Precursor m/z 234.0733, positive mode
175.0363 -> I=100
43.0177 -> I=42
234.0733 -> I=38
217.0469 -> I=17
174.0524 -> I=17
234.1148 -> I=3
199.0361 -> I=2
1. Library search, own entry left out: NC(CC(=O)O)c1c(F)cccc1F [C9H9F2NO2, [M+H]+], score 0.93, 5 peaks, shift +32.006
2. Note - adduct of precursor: [M+H]+
3. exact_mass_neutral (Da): 233.0664
4. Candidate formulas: C8H7N7O2 (-0.4 ppm), C10H10F3NO2 (-1.5 ppm), C5H11ClF3N5 (+2.2 ppm), C13H9F2NO (+3.4 ppm); 5 CHNOPSFCl formulas within 5 ppm
5. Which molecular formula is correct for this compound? C10H10F3NO2
6. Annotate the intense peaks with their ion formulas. 217.0469 C10H8F3O2+, 174.0524 C8H7F3N+, 43.0177 C2H3O+
7. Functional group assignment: carboxylic acid, primary amine, benzene ring, trifluoromethyl
8. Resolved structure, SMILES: NC(CC(=O)O)c1ccc(C(F)(F)F)cc1
9. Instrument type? Orbitrap ID-X
10. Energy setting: 15% (normalized)
